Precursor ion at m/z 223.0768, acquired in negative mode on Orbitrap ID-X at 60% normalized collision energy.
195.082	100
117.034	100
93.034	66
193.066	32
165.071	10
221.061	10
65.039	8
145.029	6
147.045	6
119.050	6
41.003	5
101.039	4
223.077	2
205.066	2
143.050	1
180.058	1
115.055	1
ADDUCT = [M-H]-
FORMULA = C15H12O2
FRAGMENTS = 195.082 C14H11O-, 147.045 C9H7O2-, 145.029 C9H5O2-, 119.050 C8H7O-, 117.034 C8H5O-, 101.039 C8H5-, 93.034 C6H5O-, 65.039 C5H5-
SMILES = c1ccccc1C(=O)C=Cc1ccccc1O
NAME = 2-Hydroxychalcone
